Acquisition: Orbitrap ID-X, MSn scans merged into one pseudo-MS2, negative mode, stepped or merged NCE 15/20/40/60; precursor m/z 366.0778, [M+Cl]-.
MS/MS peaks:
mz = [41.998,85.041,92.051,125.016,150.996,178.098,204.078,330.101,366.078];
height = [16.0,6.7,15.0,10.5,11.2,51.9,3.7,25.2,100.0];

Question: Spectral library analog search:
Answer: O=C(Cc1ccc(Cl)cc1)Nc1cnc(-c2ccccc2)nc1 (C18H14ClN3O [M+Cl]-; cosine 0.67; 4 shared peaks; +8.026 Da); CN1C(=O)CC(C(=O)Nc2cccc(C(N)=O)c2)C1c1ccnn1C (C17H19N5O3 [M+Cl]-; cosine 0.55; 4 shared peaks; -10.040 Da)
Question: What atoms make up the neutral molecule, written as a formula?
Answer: C17H18ClN3O2
Question: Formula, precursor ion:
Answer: C17H18Cl2N3O2-
Question: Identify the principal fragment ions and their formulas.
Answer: 330.101 C17H17ClN3O2-; 178.098 C9H12N3O-; 150.996 C8H4ClO-; 92.051 C6H6N-; 41.998 CNO-
Question: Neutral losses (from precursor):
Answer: ClH (hydrogen chloride) to 330.101
Question: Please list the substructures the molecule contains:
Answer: amide, benzene ring, pyridine, aryl chloride
Question: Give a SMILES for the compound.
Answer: C(C(=O)NCCNC(=O)c1ccc(C)nc1)c1ccc(Cl)cc1
Question: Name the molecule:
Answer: N-(2-{[(4-chlorophenyl)acetyl]amino}ethyl)-6-methylnicotinamide
